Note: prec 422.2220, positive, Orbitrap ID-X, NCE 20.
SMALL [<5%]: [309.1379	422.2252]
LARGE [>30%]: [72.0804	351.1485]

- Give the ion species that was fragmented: [M+H]+
- Formulas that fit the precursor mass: C20H31N5O3S (-0.1 ppm), C18H33F2N5S2 (+0.4 ppm), C21H37Cl2NO3 (-0.8 ppm), C19H33ClFN3O4 (+0.9 ppm), C25H28FN3O2 (-4.3 ppm); 42 CHNOPSFCl formulas within 5 ppm
- Molecular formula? C20H31N5O3S
- Structure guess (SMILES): C1CCCN1C(=O)c1sc(N2CCC(C(=O)NCCCC)CC2)nc1NC(C)=O
- What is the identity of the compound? N-BUTYL-1-[4-ACETAMIDO-5-(PYRROLIDINE-1-CARBONYL)-1,3-THIAZOL-2-YL]PIPERIDINE-4-CARBOXAMIDE
